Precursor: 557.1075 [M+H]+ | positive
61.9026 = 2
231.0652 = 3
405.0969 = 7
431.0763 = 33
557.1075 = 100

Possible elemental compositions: C30H20O11 (-0.6 ppm), C19H22ClFN10O3S2 (+2.1 ppm), C34H20O6S (+3.9 ppm), C21H21N10O3PS2 (+4.5 ppm); 414 CHNOPSFCl formulas within 5 ppm. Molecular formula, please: C30H20O11. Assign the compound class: Phenylpropanoids and polyketides > Flavonoids > Biflavonoids and polyflavonoids. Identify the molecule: 3'-Hydroxy-Volkensiflavon. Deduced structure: c12c(O)cc(O)cc1OC(c1ccc(O)c(O)c1)C(c1c(O)cc(O)c3c(=O)cc(-c4ccc(O)cc4)oc13)C2=O. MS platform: Orbitrap ID-X. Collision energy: 20% (normalized).
